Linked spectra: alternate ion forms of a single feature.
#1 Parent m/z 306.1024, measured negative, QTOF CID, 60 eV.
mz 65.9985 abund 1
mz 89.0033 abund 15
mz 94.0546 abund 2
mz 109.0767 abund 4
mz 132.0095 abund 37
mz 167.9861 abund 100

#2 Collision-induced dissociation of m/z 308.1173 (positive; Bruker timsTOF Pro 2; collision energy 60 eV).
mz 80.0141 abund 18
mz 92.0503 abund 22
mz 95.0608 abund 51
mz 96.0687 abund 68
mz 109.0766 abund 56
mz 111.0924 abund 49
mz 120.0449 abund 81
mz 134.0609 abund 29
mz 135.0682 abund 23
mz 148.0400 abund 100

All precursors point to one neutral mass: 307.1097 from 306.1024 as [M-H]-, 307.1100 from 308.1173 as [M+H]+.
Deduce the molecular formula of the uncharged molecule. C15H18ClN3O2. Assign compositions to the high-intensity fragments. from the [M+H]+ precursor, 148.0400 C8H6NO2+; 120.0449 C7H6NO+; 109.0766 C6H9N2+; 96.0687 C5H8N2+; 95.0608 C5H7N2+. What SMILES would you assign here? COc1ccc(NC(=O)Cn2ccnc2C(C)C)cc1Cl. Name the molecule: N-(3-chloro-4-methoxyphenyl)-2-[2-(propan-2-yl)-1H-imidazol-1-yl]acetamide.
